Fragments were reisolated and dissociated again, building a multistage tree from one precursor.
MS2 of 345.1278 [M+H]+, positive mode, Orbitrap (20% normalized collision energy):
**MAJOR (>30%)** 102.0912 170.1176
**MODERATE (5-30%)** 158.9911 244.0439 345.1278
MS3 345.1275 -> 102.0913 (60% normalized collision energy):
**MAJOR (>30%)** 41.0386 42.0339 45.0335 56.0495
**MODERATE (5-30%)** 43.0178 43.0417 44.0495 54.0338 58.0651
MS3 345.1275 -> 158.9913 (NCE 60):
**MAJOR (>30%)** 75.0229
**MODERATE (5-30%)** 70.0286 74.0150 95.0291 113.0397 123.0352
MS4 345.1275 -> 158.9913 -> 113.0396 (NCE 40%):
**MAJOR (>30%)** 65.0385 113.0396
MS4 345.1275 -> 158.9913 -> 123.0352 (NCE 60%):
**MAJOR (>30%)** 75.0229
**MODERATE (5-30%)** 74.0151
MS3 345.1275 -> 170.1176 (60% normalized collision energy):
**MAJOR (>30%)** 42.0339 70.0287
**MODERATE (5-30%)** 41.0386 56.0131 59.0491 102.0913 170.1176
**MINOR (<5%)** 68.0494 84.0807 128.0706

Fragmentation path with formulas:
C15H22FN2O4S+ -(C10H10FNO3S)-> C5H12NO+
C15H22FN2O4S+ -(C9H18N2O2)-> C6H4FO2S+
C15H22FN2O4S+ -(C6H6FNO2S)-> C9H16NO2+
Formula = C15H21FN2O4S
Smiles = CC1CN(C(=O)CCCNS(=O)(=O)c2ccc(F)cc2)CCO1
